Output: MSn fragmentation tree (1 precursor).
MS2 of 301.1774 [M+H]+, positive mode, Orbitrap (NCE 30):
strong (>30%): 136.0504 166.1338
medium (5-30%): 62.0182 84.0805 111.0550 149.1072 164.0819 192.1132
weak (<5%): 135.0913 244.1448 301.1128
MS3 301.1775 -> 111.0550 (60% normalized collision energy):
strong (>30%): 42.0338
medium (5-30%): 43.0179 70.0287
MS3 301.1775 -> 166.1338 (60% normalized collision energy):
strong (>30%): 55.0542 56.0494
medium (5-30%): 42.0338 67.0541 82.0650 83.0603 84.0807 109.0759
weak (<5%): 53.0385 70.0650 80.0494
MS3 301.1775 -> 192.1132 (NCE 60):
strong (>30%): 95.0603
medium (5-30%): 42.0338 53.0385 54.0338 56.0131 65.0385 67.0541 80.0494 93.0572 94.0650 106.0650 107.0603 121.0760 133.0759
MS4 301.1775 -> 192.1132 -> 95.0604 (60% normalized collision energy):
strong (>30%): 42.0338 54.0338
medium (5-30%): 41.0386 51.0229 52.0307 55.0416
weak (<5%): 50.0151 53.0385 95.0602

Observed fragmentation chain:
C15H21N6O+ -(C10H14N4)-> C5H7N2O+
C15H21N6O+ -(C6H5N3O)-> C9H16N3+
C15H21N6O+ -(C5H7N3)-> C10H14N3O+ -(C5H7NO)-> C5H7N2+
Which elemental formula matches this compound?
C15H20N6O
Proposed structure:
Cc1nccc(NC(=O)N2CCC(c3cnn(C)c3)CC2)n1
